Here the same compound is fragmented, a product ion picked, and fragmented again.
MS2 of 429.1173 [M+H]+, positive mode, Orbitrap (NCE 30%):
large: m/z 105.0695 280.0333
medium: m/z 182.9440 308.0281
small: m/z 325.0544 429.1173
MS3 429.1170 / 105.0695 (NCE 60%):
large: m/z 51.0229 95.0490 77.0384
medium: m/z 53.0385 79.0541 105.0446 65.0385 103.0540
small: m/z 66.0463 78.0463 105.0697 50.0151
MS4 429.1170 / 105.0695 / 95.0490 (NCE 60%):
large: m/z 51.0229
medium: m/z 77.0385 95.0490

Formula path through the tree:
C22H26BrN2O2+, minus C14H17BrN2O2 gives C8H9+
State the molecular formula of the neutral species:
C22H25BrN2O2
SMILES:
Cc1ccc(CNC(=O)C2(C)CCCN(C(=O)c3cccc(Br)c3)C2)cc1
Putative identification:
1-(3-bromobenzoyl)-3-methyl-N-[(4-methylphenyl)methyl]piperidine-3-carboxamide
